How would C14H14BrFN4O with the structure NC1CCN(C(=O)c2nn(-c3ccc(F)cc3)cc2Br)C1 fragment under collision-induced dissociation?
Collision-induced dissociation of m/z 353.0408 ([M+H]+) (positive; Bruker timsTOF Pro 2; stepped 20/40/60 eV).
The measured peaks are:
|Peak|Mass|rel_int|
|---:|---:|---:|
|1|266.957|100|
|2|353.041|91|
|3|160.044|44|
|4|95.030|7|
|5|306.999|7|
|6|133.033|7|
|7|159.036|6|
Collision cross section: 170.8
